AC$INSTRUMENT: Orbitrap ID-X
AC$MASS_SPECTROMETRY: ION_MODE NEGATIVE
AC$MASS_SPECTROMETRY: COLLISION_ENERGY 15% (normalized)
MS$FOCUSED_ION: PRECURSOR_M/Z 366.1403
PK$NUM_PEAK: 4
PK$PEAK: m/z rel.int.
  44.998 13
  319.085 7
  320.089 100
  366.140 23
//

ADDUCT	[M+Cl]-
CANDIDATE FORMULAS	C15H23F2N3O3 (+0.5 ppm), C20H26ClNO (+1.8 ppm), C11H22FN9S (+1.8 ppm), C10H21N9O4 (-2.3 ppm), C13H28F2NO4P (-4.5 ppm); 17 CHNOPSFCl formulas within 5 ppm
FORMULA	C15H23F2N3O3
